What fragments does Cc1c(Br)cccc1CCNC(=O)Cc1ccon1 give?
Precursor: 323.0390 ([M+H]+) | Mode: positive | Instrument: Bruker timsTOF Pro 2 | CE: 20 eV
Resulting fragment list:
**dominant [30-100%]** 196.9965 [C9H10Br+] / 323.0395 [C14H16BrN2O2+]
**intermediate [5-30%]** 214.0230 [C9H13BrN+] / 118.0777 [C9H10+]
CCS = 163.1
